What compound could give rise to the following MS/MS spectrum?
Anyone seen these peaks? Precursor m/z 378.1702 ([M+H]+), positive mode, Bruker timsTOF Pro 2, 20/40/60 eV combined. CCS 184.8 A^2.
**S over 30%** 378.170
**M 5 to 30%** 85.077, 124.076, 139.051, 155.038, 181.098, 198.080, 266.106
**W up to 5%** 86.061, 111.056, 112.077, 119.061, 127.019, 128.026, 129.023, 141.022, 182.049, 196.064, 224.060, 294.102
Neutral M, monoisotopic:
377.1619
State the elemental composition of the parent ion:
C18H25ClN5O2+
Note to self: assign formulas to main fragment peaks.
266.106 C13H17ClN3O+, 198.080 C9H13ClN3+, 181.098 C9H13N2O2+, 155.038 C7H8ClN2+, 139.051 C6H7N2O2+, 124.076 C7H10NO+, 111.056 C5H7N2O+, 85.077 C4H9N2+
Can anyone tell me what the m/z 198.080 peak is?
C9H13ClN3+
For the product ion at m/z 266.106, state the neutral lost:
C5H8N2O
Which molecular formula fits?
C18H24ClN5O2
How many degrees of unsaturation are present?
9
Which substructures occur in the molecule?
amide, aniline nitrogen, pyridine, piperazine, aryl chloride
What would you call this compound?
1-[4-(3-chloropyridin-4-yl)piperazin-1-yl]-4-(3-propyl-1,2,4-oxadiazol-5-yl)butan-1-one
Best-matching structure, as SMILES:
CCCc1noc(CCCC(=O)N2CCN(c3ccncc3Cl)CC2)n1
